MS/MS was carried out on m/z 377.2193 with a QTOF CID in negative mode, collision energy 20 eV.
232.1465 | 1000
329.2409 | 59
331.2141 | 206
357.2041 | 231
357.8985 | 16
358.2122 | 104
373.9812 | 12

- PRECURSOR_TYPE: [M+HCOO]-
- What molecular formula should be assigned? C18H28N4O2
- Top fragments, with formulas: 331.2141 C18H27N4O2-, 232.1465 C13H18N3O-
- How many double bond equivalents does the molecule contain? 7
- Which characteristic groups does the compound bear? amide; urea; pyridine; piperidine
- Deduced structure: CC(C)(C)NC(=O)N1CCC(NC(=O)CCc2ccncc2)CC1
